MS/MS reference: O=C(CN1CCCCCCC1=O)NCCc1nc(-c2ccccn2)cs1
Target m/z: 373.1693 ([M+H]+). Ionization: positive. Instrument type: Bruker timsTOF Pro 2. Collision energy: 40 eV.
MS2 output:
96.0815 25 C6H10N+
112.1129 325 C7H14N+
140.1081 999 C8H14NO+
168.1031 195 C9H14NO2+
177.0491 24 C9H9N2S+
189.0490 247 C10H9N2S+
